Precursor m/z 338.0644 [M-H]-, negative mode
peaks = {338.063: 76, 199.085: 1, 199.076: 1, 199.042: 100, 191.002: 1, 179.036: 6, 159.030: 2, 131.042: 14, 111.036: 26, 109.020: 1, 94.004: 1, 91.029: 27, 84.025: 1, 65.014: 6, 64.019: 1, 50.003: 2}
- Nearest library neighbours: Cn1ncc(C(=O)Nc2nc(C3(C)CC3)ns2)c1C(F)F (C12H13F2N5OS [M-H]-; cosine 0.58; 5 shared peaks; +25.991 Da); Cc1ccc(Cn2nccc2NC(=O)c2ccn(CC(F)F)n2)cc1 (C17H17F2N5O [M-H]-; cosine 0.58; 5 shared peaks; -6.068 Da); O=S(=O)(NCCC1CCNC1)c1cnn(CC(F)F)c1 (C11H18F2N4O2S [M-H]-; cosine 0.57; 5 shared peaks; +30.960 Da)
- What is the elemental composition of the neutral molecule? C12H11F2N7OS
- What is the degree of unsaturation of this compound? 10
- Structure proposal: Cn1cc(-c2nsc(NC(=O)c3ccn(CC(F)F)n3)n2)cn1
- Instrument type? Orbitrap ID-X
- Energy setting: NCE 20/45/60 merged
